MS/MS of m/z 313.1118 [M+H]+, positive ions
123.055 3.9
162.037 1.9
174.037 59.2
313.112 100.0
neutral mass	312.1045
formula	C16H16N4OS
smiles	Cc1cc(C(=O)NCc2cccnc2-c2ccsc2)n(C)n1
instrument	Orbitrap ID-X
collision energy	NCE 20%
